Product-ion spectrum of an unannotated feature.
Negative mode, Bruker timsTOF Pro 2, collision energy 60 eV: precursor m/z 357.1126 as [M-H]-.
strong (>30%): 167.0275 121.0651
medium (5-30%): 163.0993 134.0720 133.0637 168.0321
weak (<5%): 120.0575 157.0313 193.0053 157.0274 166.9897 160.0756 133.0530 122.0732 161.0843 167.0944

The [M-H]- assignment implies a neutral mass of 357.1126 + 1.0073 = 358.1199 Da.
Taking C18H19ClN4O2 from the 94 candidates at 10 ppm (+0.6 ppm error, RDBE 11).
Annotated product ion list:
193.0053 C10H6ClO2-, loss of C8H12N4
167.0275 C9H8ClO-, loss of C9H10N4O
163.0993 C8H11N4-, loss of C10H7ClO2
157.0313 C10H5O2-, loss of C8H13ClN4
134.0720 C7H8N3-, loss of C11H10ClNO2
121.0651 C8H9O-, loss of C10H9ClN4O
120.0575 C6H6N3-, loss of C12H12ClNO2
Answer: C18H19ClN4O2, O=C(C1CCOc2ccc(Cl)cc21)N1CCn2c(nnc2C2CC2)C1
